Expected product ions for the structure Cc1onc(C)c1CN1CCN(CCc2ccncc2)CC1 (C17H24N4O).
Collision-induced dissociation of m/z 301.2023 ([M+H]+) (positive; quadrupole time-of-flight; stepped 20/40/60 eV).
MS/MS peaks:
>30%:
68.0499; 99.0919; 110.0603; 192.1497
5-30%:
106.0655; 190.1332; 208.1449; 301.2030
